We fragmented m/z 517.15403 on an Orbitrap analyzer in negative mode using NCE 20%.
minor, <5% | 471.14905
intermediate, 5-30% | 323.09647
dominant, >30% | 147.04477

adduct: [M+HCOO]-
neutral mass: 472.1581
candidate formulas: C21H24F4N4O2S (+0.5 ppm), C11H22F6N10O2S (+1.3 ppm), C21H28O12 (-4.8 ppm); 165 CHNOPSFCl formulas within 5 ppm
formula: C21H28O12
precursor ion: C22H29O14-
fragments: 471.14905 C21H27O12-; 323.09647 C12H19O10-; 147.04477 C9H7O2-
neutral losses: CH2O2 (formic acid from the adduct) to 471.14905
smiles: OC1C(OC(=O)C=Cc2ccccc2)C(CO)OC1(CO)OC1OC(CO)C(O)C(O)C1O
